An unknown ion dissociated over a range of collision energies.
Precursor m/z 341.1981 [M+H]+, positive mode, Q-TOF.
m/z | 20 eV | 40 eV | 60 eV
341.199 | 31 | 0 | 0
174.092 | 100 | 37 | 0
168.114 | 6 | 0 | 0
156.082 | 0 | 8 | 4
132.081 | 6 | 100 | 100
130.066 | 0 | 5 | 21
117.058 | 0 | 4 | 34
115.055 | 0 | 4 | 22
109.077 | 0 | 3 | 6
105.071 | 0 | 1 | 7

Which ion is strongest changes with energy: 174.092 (C11H12NO+) at the low end, 132.081 (C9H10N+) at the high end.
FRAGMENTS: 174.092 C11H12NO+, 132.081 C9H10N+, 130.066 C9H8N+, 117.058 C8H7N+, 115.055 C9H7+
FORMULA: C19H24N4O2
NAME: N-(1-acetyl-1,2,3,4-tetrahydroquinolin-4-yl)-3-(1,3-dimethyl-1H-pyrazol-4-yl)propanamide
SMILES: CC(=O)N1CCC(NC(=O)CCc2cn(C)nc2C)c2ccccc21
